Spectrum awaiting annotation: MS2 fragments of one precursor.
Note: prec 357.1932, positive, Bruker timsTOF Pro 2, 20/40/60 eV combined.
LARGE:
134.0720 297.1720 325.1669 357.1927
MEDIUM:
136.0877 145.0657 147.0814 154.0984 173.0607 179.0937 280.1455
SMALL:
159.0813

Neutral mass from [M+H]+: 357.1932 - 1.0073 = 356.1859 Da.
Candidates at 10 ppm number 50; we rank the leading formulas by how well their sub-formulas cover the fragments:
C12H24N10OS +1.1 ppm, 100%
C19H24N4O3 +3.0 ppm, 100%
C14H25ClN8O +5.4 ppm, 100%
Candidate C19H24N4O3 preferred (+3.0 ppm, RDBE 10); candidates such as C12H24N10OS achieve the same coverage only with more heteroatom kinds.
Fragment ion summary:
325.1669 C18H21N4O2+, loss of methanol (CH4O)
297.1720 C17H21N4O+, loss of C2H4O2
179.0937 C8H11N4O+, loss of C11H14O2
147.0814 C10H11O+, loss of C9H14N4O2
145.0657 C10H9O+, loss of C9H16N4O2
136.0877 C7H10N3+, loss of C12H15NO3
134.0720 C7H8N3+, loss of C12H17NO3
Substructure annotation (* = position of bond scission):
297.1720 *Cc1nc2n(n1)CC(NC(=O)C1CCc3ccc(*)cc31)CC2
179.0937 *NC1CCc2nc(COC)nn2C1
147.0814 *C1CCc2ccc(OC)cc21
145.0657 *C1CCc2ccc(OC)cc21
Correct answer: COCc1nc2n(n1)CC(NC(=O)C1CCc3ccc(OC)cc31)CC2 with formula C19H24N4O3
